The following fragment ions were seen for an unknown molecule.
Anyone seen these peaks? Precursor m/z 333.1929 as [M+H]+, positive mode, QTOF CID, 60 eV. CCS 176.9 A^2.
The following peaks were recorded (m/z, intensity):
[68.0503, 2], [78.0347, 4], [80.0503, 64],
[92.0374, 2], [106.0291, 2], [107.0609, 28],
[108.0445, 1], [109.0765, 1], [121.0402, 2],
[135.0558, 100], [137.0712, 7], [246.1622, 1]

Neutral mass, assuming [M+H]+: 333.1929 - 1.0073 = 332.1856 Da.
Taking C17H24N4O3 from the 25 candidates at 10 ppm (+2.4 ppm error, RDBE 8).
MS2 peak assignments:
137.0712 C7H9N2O+, loss of C10H16N2O2
135.0558 C7H7N2O+, loss of C10H18N2O2
107.0609 C6H7N2+, loss of C11H18N2O3
80.0503 C5H6N+, loss of C12H19N3O3
78.0347 C5H4N+, loss of C12H21N3O3
Possible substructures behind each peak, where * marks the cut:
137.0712 *C(=O)c1ccc(NC)nc1
135.0558 *C(=O)c1ccc(NC)nc1
107.0609 *c1ccc(NC)nc1
78.0347 *c1ccc(*)nc1
This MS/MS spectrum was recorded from C1CC(C2CCC(C(N)=O)O2)CCN1C(=O)c1ccc(NC)nc1, which has the formula C17H24N4O3.
